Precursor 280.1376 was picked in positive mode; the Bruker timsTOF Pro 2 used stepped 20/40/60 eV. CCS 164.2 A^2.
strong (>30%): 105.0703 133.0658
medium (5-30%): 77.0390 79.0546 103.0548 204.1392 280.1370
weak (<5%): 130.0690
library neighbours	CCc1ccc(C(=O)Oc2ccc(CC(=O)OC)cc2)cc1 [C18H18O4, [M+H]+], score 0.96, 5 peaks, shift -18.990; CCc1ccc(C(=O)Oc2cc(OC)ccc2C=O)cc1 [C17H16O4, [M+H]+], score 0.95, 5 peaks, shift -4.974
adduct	[M+H]+
neutral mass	279.1293
formula	C15H21NO2S
precursor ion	C15H22NO2S+
smiles	c1ccc(C(=O)N2CCS(=O)C(C)(C)C2)c(C)c1C
